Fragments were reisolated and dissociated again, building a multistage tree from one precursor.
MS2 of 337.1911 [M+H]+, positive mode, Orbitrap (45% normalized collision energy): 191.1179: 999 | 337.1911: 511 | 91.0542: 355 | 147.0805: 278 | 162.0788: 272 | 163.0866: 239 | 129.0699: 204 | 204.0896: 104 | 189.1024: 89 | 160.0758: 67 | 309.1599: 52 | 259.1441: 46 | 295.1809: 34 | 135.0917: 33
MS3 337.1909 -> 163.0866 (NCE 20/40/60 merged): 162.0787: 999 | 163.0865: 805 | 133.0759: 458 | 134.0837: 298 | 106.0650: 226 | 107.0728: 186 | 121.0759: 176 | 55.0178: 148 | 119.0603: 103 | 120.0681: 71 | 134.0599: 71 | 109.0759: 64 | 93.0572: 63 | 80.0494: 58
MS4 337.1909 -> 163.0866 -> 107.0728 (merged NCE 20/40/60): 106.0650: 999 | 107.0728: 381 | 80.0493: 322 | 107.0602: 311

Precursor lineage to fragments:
C21H25N2O2+ -(C12H14O)-> C9H11N2O+ -(C2H2NO)-> C7H9N+
Elemental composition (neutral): C21H24N2O2. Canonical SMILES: CCN1C(=O)CCc2cc(NC(=O)CCCc3ccccc3)ccc21. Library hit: N-(1-ethyl-2-oxo-1,2,3,4-tetrahydroquinolin-6-yl)-4-phenylbutanamide.
